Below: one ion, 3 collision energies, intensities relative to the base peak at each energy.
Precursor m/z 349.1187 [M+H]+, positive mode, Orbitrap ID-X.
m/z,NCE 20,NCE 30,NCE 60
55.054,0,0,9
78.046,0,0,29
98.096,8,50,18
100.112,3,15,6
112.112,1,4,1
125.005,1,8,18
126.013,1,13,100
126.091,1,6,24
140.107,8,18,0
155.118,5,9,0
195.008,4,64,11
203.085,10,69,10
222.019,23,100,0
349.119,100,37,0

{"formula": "C15H19F3N2O2S", "smiles": "O=C(CN=S(=O)(c1ccccc1)C(F)(F)F)N1CCCCCC1"}
